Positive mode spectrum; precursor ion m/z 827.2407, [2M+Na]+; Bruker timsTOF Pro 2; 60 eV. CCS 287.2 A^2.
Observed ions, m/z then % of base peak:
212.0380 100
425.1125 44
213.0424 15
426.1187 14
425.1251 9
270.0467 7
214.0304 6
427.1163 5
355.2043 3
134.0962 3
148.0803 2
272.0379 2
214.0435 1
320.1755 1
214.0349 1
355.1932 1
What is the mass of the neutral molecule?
402.1249
Provide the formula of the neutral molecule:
C20H22N2O5S
For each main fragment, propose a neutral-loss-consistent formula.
212.0380 C9H10NO3S+
Degree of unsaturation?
11
Canonical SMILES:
c1cc(S(=O)(=O)NCC)ccc1C(=O)OCC(=O)N1CCCc2ccccc21
